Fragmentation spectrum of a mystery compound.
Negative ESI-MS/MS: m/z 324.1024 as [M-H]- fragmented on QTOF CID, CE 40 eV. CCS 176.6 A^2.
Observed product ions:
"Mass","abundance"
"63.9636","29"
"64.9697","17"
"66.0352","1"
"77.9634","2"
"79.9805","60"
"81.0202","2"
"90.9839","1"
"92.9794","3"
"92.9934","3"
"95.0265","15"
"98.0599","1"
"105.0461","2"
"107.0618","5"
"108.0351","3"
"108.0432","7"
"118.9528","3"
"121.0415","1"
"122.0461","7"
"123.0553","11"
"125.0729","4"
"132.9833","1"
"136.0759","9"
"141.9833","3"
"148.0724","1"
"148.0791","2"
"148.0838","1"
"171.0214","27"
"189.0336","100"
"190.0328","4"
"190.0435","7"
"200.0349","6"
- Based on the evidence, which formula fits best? C14H19N3O4S
- Resolved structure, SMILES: CCc1cc(CNS(=O)(=O)N2CCCC2c2ccco2)on1
